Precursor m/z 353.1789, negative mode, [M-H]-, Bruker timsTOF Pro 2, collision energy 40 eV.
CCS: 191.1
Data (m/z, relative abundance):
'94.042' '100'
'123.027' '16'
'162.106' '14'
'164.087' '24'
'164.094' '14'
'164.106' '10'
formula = C20H23FN4O
smiles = O=C(NCC1(c2ccc(F)cc2)CC1)C1CCN(c2cnccn2)CC1
name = N-{[1-(4-fluorophenyl)cyclopropyl]methyl}-1-(pyrazin-2-yl)piperidine-4-carboxamide
